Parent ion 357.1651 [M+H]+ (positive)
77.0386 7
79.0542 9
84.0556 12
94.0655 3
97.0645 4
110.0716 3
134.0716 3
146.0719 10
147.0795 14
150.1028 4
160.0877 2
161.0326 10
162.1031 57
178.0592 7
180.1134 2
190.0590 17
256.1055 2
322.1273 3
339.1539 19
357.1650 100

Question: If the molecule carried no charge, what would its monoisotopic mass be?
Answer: 356.1572
Question: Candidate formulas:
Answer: C17H22F6O (+1.0 ppm), C16H24N2O7 (-1.5 ppm), C15H19F3N6O (+1.6 ppm), C22H22F2O2 (-2.7 ppm), C14H27ClF2N4S (-9.8 ppm); 71 CHNOPSFCl formulas within 10 ppm
Question: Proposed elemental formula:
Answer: C15H19F3N6O
Question: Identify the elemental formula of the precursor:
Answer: C15H20F3N6O+
Question: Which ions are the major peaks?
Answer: 339.1539 C15H18F3N6+; 190.0590 C7H7F3N3+; 162.1031 C9H12N3+
Question: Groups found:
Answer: alcohol, pyrimidine, trifluoromethyl
Question: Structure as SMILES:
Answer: Cc1nc(NCC2CC(c3nncn3C)CC2O)cc(C(F)(F)F)n1
Question: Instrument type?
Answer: Bruker timsTOF Pro 2
Question: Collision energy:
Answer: stepped 20/40/60 eV
Question: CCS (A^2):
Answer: 180.2
